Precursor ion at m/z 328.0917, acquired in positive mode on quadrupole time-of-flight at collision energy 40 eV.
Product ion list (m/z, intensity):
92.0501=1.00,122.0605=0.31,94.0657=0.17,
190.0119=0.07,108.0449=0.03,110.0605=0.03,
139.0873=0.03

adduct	[M+H]+
formula	C14H12F3N3O3
smiles	O=C(NCc1cccnc1OC)c1ccc(C(F)(F)F)[nH]c1=O
